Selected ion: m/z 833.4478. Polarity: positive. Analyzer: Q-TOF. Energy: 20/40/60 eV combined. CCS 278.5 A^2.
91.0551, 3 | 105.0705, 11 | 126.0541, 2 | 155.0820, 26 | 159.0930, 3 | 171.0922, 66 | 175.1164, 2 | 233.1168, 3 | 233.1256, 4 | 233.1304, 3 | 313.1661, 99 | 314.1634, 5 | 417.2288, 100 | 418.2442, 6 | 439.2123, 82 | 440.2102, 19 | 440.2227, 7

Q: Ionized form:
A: [2M+H]+
Q: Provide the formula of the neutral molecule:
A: C25H28N4O2
Q: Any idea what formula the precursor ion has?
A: C50H57N8O4+
Q: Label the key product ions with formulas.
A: 417.2288 C25H29N4O2+, 313.1661 C17H21N4O2+, 171.0922 C11H11N2+
Q: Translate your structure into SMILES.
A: CC(c1ccccc1)N1CC(C(=O)N(C)Cc2cnn(Cc3ccccc3)c2)CC1=O
Q: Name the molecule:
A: N-[(1-benzyl-1H-pyrazol-4-yl)methyl]-N-methyl-5-oxo-1-(1-phenylethyl)pyrrolidine-3-carboxamide
